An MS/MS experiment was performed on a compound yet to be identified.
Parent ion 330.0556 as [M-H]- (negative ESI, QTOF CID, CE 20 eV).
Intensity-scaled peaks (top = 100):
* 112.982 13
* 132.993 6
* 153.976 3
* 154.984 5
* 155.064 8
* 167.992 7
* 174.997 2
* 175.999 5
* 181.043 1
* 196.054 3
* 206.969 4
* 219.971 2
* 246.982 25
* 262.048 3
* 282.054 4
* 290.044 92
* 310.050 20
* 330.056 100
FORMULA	C13H15F2N3OS2
SMILES	CC(C)(C)c1nnc(CNC(=O)c2ccsc2C(F)F)s1
